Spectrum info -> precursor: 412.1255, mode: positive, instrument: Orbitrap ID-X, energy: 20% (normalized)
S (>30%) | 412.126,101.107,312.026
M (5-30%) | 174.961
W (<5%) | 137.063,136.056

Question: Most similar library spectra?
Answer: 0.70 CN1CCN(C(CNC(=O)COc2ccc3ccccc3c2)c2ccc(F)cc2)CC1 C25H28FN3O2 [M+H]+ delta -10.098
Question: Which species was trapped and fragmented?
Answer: [M+H]+
Question: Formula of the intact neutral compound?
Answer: C19H23ClFN3O2S
Question: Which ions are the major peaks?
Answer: 312.026 C14H12ClFNO2S+, 174.961 C6H4ClO2S+, 101.107 C5H13N2+
Question: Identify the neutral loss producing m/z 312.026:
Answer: C5H12N2
Question: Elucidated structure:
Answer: CN1CCN(C(CNS(=O)(=O)c2ccc(Cl)cc2)c2ccc(F)cc2)CC1
